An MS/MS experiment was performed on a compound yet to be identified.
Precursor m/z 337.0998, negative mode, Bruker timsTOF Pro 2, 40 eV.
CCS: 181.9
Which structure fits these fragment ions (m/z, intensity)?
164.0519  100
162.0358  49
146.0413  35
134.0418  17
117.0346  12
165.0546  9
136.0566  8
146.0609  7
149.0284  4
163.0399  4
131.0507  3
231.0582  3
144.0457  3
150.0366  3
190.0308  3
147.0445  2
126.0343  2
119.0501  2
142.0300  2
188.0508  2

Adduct [M-H]- -> M = 337.0998 + 1.0073 = 338.1071 Da
Of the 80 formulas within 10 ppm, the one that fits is C19H15FN2O3 (+1.2 ppm, RDBE 13).
Fragment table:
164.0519 C9H7FNO-, loss of C10H7NO2
162.0358 C9H5FNO-, loss of C10H9NO2
146.0609 C9H8NO-, loss of C10H6FNO2
146.0413 C9H5FN-, loss of C10H9NO3
136.0566 C8H7FN-, loss of C11H7NO3
134.0418 C8H5FN-, loss of C11H9NO3
117.0346 C8H5O-, loss of C11H9FN2O2
Structural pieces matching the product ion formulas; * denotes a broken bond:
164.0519 *C1CC(=O)Nc2cc(F)ccc21
162.0358 *C1CC(=O)Nc2cc(F)ccc21
146.0609 *NCc1cc2ccccc2o1
117.0346 *c1cc2ccccc2o1
The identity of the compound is O=C1CC(C(=O)NCc2cc3ccccc3o2)c2ccc(F)cc2N1, formula C19H15FN2O3.
